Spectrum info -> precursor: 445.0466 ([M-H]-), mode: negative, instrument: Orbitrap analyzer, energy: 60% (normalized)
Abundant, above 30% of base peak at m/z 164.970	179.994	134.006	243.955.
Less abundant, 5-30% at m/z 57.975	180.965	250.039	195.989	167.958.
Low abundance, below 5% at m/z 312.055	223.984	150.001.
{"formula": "C19H18N4O3S3", "smiles": "s1c(SC)nc2ccc(S(=O)(=O)Nc3c(C)n(C)n(-c4ccccc4)c3=O)cc12"}
